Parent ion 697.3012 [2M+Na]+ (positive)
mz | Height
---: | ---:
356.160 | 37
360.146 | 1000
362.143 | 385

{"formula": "C17H24ClN3O2", "instrument": "Bruker timsTOF Pro 2", "collision_energy": "40 eV", "ccs": "260.6"}
